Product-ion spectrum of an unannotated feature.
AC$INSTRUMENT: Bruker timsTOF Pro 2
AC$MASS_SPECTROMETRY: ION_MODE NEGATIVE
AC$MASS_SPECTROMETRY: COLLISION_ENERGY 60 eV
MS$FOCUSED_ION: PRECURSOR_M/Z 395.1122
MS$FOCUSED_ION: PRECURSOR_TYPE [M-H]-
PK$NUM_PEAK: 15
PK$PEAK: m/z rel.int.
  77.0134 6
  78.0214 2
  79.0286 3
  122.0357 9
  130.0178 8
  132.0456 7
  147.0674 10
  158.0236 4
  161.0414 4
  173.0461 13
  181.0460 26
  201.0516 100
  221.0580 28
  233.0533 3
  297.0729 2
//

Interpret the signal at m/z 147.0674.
C7H7N4-
Formula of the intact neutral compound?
C21H15F3N4O
Structure, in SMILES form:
Cc1nc2ccc(NC(=O)c3ccccc3-c3ccc(C(F)(F)F)cc3)cn2n1
Name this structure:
N-{2-methyl-[1,2,4]triazolo[1,5-a]pyridin-6-yl}-4'-(trifluoromethyl)-[1,1'-biphenyl]-2-carboxamide
